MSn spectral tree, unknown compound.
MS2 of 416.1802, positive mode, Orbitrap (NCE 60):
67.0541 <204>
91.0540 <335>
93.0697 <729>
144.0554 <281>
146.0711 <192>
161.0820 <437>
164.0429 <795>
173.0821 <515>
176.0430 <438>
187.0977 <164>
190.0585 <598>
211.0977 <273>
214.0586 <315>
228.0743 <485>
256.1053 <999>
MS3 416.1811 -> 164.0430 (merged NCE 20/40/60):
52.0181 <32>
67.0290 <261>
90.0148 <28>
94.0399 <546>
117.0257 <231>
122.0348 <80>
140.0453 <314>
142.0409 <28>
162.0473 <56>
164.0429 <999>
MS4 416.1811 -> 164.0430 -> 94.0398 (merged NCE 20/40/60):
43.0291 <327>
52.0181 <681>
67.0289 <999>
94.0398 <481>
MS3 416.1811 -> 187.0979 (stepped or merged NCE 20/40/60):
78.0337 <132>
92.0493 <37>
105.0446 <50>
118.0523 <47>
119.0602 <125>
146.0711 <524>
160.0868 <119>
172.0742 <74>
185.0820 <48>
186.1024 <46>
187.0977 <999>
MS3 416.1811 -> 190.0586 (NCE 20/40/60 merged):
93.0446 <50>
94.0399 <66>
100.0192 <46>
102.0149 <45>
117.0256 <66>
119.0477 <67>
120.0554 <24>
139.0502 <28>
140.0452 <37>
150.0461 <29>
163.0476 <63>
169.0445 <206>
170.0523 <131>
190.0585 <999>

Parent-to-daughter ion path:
C20H21F3N7+ -(C15H16N4)-> C5H5F3N3+ -(CHF3)-> C4H4N3+
C20H21F3N7+ -(C10H10F3N3)-> C10H11N4+
C20H21F3N7+ -(C13H14N4)-> C7H7F3N3+
1. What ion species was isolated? [M+H]+
2. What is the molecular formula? C20H20F3N7
3. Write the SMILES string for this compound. Cc1nc(N2CC3CC(C)N(c4nccc(C(F)(F)F)n4)C3C2)c2ccncc2n1
